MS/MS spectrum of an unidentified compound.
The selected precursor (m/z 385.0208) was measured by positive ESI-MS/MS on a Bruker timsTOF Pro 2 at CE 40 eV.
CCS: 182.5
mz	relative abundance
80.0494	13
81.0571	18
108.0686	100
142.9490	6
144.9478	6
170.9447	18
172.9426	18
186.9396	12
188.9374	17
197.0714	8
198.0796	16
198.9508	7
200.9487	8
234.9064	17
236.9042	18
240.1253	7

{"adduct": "[M+H]+", "neutral_mass": "384.0143", "formula": "C15H17BrN2O3S", "smiles": "CCCOc1cc(S(=O)(=O)Nc2cccc(C)n2)ccc1Br"}
